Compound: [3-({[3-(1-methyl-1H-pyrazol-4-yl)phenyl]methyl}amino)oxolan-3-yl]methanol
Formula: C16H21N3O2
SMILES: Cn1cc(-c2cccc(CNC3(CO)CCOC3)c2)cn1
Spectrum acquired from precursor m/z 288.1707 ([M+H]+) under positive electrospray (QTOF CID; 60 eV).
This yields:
**HIGH [above 30% of base peak]** 77.039 [C6H5+]	103.055	115.055	130.066 [C9H8N+]	155.061 [C10H7N2+]
**MID [5-30%]** 102.047	127.056	128.051 [C9H6N+]	128.062	129.057 [C9H7N+]	142.066 [C10H8N+]	143.073 [C10H9N+]	144.081 [C10H10N+]	171.092 [C11H11N2+]
**LOW [below 5%]** 104.050 [C7H6N+]	116.049
CCS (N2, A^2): 176.4
